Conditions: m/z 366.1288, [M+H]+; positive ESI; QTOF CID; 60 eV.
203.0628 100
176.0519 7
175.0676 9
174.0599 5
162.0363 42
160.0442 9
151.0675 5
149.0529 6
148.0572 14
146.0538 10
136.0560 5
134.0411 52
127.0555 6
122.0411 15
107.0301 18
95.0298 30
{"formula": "C17H20FN3O3S", "precursor_ion": "C17H21FN3O3S+", "smiles": "Cc1nn(-c2cccc(F)c2)cc1C(=O)N1CCS(=O)(=O)CC(C)C1"}
